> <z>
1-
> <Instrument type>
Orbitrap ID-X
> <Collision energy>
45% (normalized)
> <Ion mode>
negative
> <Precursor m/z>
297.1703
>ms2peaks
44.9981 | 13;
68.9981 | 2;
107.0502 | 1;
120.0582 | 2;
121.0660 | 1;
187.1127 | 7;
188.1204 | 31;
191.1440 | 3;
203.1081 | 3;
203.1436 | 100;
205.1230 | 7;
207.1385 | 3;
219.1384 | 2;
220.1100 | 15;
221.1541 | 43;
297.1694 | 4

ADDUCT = [M+HCOO]-
CANDIDATE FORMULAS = C13H26F2S (-0.9 ppm), C15H24O3 (-1.8 ppm), C8H21FN6O2 (+4.3 ppm); 6 CHNOPSFCl formulas within 5 ppm
FORMULA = C15H24O3
NP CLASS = Terpenoids / Sesquiterpenoids / Drimane sesquiterpenoids
SMILES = C1(O)CC(C)(C)C2C(=O)C=C(C)C(CO)C2(C)C1
NAME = 2alpha,11-dihydroxy-6-oxodrim-7-ene
